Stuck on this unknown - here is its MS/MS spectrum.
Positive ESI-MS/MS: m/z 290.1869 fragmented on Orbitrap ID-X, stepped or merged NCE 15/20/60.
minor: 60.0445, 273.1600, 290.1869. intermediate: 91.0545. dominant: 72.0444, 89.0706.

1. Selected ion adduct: [M+H]+
2. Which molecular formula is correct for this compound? C16H23N3O2
3. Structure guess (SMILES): O=C(NCCC(N)=O)NC1CCC(c2ccccc2)CC1
